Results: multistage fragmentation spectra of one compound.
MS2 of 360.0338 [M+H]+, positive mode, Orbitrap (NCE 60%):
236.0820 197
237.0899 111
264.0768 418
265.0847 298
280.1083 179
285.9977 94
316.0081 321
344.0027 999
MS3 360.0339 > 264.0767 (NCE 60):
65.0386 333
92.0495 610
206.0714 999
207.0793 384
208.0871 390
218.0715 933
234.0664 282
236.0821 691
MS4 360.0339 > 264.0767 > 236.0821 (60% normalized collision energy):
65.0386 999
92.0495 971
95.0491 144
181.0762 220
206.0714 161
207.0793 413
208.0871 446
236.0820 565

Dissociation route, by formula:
C16H15BrN3O2+ -(CH5Br)-> C15H10N3O2+ -(CO)-> C14H10N3O+
Provide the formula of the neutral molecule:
C16H14BrN3O2
Enter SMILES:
COc1cc2ncnc(Nc3cccc(Br)c3)c2cc1OC
